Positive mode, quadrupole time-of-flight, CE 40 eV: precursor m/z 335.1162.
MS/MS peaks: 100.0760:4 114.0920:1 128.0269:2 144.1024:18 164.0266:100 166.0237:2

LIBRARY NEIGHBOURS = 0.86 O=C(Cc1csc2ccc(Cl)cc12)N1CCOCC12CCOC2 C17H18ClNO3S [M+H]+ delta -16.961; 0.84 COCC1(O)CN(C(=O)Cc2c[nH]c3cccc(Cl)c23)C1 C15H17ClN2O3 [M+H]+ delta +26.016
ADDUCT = [M+H]+
FORMULA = C17H19ClN2O3
RDBE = 9
SMILES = O=C(Cc1c[nH]c2cccc(Cl)c12)N1CCOC2COCCC21
